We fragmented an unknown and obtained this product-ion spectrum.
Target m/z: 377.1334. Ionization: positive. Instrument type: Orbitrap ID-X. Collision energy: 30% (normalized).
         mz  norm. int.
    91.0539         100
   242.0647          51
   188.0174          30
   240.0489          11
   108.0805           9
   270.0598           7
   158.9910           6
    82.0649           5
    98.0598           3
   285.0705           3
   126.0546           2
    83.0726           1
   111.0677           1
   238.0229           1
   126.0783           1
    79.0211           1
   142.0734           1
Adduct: [M+H]+
Formula: C19H21FN2O3S
Smiles: O=C(NCc1ccccc1)C1CCN(S(=O)(=O)c2ccccc2F)CC1
